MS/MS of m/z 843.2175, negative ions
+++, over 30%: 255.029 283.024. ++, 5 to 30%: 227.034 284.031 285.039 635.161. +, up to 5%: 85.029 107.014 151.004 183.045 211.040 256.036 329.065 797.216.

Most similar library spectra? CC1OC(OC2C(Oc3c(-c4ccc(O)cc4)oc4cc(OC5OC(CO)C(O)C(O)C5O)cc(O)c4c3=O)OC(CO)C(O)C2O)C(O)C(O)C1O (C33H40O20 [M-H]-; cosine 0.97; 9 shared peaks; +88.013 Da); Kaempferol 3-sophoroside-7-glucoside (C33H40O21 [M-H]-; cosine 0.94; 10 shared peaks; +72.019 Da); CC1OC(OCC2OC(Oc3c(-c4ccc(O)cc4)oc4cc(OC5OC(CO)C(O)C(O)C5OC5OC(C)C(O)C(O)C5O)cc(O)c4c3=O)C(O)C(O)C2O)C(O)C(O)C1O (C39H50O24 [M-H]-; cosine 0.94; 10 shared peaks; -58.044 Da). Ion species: [M+HCOO]-. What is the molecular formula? C35H42O21. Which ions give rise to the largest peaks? 284.031 C15H8O6-, 283.024 C15H7O6-, 255.029 C14H7O5-. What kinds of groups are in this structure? ester, phenol, alcohol, glycoside, benzene ring. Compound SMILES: CC(=O)OCC1OC(Oc2c(-c3ccc(O)cc3)oc3cc(OC4OC(CO)C(O)C(O)C4O)cc(O)c3c2=O)C(OC2OC(C)C(O)C(O)C2O)C(O)C1O. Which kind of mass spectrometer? Orbitrap ID-X. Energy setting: merged NCE 15/20/60.
